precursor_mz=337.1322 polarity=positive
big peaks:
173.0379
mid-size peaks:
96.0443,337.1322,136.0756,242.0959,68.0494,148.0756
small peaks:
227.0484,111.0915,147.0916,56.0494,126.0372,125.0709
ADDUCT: [M+H]+
FORMULA: C15H20N4O3S
FRAGMENTS: 242.0959 C10H16N3O2S+; 173.0379 C6H9N2O2S+; 148.0756 C9H10NO+; 136.0756 C8H10NO+; 96.0443 C5H6NO+; 68.0494 C4H6N+
RDBE: 8
SMILES: Cc1nn(C)c(C)c1S(=O)(=O)N1CCC(Oc2ccccn2)C1
INSTRUMENT: Orbitrap ID-X
COLLISION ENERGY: NCE 30
